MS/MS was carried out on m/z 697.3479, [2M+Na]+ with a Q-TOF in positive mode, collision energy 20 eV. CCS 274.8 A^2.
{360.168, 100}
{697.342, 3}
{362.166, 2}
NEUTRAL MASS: 337.1790
FORMULA: C20H23N3O2
FRAGMENTS: 360.168 C20H23N3NaO2+
